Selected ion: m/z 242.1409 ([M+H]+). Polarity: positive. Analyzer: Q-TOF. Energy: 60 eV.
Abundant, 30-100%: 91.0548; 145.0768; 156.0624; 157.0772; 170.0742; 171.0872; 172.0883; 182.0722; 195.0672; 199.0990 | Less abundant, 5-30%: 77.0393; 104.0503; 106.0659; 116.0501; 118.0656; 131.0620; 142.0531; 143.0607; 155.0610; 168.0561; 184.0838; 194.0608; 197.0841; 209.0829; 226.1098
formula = C13H15N5
smiles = Cc1cccc2nc(-c3cnn(C)c3N)n(C)c12
